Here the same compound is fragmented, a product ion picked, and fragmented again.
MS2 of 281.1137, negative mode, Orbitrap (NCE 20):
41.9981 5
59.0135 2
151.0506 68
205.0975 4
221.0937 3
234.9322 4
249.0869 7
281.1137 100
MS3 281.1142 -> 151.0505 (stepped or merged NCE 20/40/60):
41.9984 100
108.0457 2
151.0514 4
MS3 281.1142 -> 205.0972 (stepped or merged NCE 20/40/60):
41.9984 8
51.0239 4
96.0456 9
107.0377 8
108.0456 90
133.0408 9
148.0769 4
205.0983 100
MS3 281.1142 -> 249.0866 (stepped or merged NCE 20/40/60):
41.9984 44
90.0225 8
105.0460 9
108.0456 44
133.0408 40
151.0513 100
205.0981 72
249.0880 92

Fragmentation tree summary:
C13H17N2O5- -(C6H10O3)-> C7H7N2O2-
C13H17N2O5- -(C2H4O3)-> C11H13N2O2-
C13H17N2O5- -(CH4O)-> C12H13N2O4-
Question: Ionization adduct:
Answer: [M-H]-
Question: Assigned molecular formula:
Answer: C13H18N2O5
Question: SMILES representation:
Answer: COCC(C)(CC(=O)O)NC(=O)c1ccc(=O)n(C)c1
